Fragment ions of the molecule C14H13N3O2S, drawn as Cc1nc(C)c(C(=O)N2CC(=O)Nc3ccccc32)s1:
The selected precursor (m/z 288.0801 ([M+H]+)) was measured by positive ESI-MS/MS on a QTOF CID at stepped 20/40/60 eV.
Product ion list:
70.995 166
72.002 44
92.050 38 C6H6N+
112.022 311 C5H6NS+
114.037 46 C5H8NS+
119.061 214 C7H7N2+
140.017 999 C6H6NOS+
147.056 141 C8H7N2O+
260.086 69 C13H14N3OS+
288.081 791 C14H14N3O2S+
Ion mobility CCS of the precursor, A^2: 165.6
